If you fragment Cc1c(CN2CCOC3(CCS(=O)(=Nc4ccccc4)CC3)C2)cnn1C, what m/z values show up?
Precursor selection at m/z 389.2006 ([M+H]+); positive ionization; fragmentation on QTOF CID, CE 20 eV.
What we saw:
389.2011: 1.00 = C20H29N4O2S+; 109.0765: 0.78 = C6H9N2+; 280.1483: 0.11 = C14H22N3OS+; 282.1635: 0.04; 296.1434: 0.04 = C14H22N3O2S+
202.1345: 0.04 = C12H16N3+; 200.1187: 0.03 = C12H14N3+; 202.0902: 0.03 = C9H16NO2S+; 201.1253: 0.02
